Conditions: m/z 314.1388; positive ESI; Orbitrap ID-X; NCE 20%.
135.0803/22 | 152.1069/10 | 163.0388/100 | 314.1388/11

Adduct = [M+H]+
Neutral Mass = 313.1314
Formula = C18H19NO4
Diagnostic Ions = 163.0388 = caffeoyl acylium
Class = Benzenoids / Phenols
Smiles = COc1ccc(CCNC(=O)C=Cc2ccc(O)c(O)c2)cc1
Name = N-Caffeoyl O-methyltyramine
